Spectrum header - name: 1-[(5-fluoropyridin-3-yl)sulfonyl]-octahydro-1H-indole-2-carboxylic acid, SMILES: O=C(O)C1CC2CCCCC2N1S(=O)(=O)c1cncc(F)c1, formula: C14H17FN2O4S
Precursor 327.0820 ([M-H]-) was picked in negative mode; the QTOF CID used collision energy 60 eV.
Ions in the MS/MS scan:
[159.988,29] = C5H3FNO2S-; [96.026,999] = C5H3FN-;
[76.020,134] = C5H2N-
CCS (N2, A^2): 168.5
